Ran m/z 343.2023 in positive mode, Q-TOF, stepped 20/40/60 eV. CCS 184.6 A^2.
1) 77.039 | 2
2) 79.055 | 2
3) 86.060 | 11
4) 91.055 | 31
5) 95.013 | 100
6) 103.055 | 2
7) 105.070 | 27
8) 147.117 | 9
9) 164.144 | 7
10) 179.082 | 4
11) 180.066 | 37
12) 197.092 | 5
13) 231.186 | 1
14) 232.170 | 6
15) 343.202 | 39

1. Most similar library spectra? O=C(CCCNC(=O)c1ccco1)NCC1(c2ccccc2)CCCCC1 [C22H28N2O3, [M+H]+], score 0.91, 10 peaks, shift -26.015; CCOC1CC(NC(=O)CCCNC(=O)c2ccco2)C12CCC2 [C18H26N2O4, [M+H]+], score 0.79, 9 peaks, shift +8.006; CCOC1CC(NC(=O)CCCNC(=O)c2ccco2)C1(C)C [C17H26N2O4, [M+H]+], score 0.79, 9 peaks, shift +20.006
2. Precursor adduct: [M+H]+
3. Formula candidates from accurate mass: C15H29F3N2OS (-0.7 ppm), C20H26N2O3 (+2.0 ppm), C14H28F2N2O5 (-4.7 ppm), C13H23FN8O2 (+6.5 ppm), C17H27F5O (-9.3 ppm); 40 CHNOPSFCl formulas within 10 ppm
4. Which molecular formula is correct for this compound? C20H26N2O3
5. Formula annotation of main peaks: 180.066 C9H10NO3+; 105.070 C8H9+; 95.013 C5H3O2+
6. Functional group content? amide, benzene ring, furan
7. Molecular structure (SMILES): CC(NC(=O)CCCNC(=O)c1ccco1)C(C)(C)c1ccccc1
